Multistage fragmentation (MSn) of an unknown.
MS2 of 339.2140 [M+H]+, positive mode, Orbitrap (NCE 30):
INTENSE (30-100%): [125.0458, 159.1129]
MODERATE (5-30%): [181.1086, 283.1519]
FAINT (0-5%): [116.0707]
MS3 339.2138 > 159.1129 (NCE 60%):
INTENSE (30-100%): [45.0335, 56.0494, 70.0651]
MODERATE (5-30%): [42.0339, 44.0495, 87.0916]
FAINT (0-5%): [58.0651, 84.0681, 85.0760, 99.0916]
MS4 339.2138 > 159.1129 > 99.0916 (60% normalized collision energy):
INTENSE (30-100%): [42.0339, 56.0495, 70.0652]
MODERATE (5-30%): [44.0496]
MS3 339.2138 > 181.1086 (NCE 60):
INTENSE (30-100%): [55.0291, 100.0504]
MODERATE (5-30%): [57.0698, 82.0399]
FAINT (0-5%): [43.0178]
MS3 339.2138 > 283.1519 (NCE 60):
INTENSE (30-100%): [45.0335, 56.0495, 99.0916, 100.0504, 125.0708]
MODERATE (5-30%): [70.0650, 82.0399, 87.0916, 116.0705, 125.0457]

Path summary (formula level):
C15H27N6O3+ -(C8H12N4O)-> C7H15N2O2+ -(C2H4O2)-> C5H11N2+
C15H27N6O3+ -(C7H14N2O2)-> C8H13N4O+
C15H27N6O3+ -(C4H8)-> C11H19N6O3+
- What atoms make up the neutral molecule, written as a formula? C15H26N6O3
- Top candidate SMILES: COCC(=O)N1CCN(C(=O)NCc2ncnn2C(C)(C)C)CC1
